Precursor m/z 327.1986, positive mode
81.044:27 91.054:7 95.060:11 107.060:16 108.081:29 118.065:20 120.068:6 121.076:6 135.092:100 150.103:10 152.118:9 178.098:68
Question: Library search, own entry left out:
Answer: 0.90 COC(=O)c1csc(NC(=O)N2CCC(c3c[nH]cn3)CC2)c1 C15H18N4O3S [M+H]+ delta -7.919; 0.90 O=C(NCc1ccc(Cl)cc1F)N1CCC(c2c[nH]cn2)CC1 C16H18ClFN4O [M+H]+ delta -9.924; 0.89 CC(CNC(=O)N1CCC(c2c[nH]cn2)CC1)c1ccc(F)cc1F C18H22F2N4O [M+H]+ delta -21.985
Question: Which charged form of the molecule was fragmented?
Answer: [M+H]+
Question: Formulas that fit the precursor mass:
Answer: C16H32F2S2 (-0.1 ppm), C16H24F2N4O (-1.5 ppm), C15H28F2O5 (+2.6 ppm), C9H21F3N10 (+3.2 ppm), C11H22N10O2 (-4.3 ppm); 14 CHNOPSFCl formulas within 5 ppm
Question: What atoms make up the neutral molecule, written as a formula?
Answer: C16H24F2N4O
Question: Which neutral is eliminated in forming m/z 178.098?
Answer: C7H13F2N
Question: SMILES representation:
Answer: C1(F)(F)CCCCC1CNC(=O)N1CCC(c2cnc[nH]2)CC1
Question: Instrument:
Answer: Orbitrap ID-X
Question: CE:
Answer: NCE 60
